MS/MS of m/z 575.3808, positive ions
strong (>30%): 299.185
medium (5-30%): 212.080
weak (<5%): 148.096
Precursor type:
[2M+Na]+
Which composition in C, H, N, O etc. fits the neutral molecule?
C15H24N4O
What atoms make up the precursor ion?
C30H48N8NaO2+
Best-matching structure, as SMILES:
CCN(C(=O)NC(c1nccc(C)n1)C1CC1)C(C)C
Instrument:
Bruker timsTOF Pro 2
Collision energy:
60 eV
Collision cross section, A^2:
242.5
